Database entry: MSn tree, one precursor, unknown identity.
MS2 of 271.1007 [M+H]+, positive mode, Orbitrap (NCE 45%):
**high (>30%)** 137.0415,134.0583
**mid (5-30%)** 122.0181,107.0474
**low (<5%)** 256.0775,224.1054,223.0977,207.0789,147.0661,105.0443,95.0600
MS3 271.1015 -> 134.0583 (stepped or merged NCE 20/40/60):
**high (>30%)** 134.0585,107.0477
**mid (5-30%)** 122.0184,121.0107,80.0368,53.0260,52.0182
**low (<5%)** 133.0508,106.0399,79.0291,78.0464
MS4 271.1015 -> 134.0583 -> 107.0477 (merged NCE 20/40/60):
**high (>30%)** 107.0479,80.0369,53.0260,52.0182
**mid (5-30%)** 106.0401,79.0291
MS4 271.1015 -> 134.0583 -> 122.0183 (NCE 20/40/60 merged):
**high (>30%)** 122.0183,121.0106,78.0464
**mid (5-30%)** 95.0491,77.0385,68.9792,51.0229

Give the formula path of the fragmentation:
C14H15N4S+ -(C8H9S)-> C6H6N4+ -(CHN)-> C5H5N3+
Question: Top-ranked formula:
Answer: C14H14N4S
Question: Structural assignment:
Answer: CSc1ccc(CNc2cnc3[nH]ncc3c2)cc1
